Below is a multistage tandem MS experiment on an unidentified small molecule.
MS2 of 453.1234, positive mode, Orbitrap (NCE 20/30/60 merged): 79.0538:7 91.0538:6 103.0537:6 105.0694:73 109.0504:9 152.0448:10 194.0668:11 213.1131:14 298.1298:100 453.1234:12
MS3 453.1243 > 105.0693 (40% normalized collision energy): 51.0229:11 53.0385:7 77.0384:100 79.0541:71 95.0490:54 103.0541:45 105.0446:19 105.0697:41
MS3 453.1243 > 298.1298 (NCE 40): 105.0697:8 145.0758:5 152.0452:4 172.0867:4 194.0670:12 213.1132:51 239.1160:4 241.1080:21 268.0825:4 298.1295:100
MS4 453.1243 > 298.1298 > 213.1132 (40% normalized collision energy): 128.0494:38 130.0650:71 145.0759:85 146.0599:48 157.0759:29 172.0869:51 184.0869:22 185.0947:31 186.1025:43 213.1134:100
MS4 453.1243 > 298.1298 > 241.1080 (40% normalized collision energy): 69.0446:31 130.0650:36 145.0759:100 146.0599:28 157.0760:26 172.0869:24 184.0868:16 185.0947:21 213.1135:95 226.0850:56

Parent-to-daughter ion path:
C22H19ClFN6O2+ -(C14H10ClFN6O2)-> C8H9+
Ion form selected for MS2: [M+H]+. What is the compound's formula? C22H18ClFN6O2. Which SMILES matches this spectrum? Cn1c(=O)c2c(n(C)c1=O)n1c(-c3c(F)cccc3Cl)nnc1n2CCc1ccccc1.
